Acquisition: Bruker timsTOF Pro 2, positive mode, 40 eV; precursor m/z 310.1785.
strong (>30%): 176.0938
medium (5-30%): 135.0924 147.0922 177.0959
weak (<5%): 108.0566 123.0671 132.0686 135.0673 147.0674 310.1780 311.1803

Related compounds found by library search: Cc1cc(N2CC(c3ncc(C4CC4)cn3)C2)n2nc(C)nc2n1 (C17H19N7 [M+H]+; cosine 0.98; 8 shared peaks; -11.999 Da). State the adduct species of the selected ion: [M+H]+. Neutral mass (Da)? 309.1702. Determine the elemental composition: C16H19N7. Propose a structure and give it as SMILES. Cc1cc(C)nc(C2CN(c3cc(C)nc4nc(C)nn34)C2)n1.
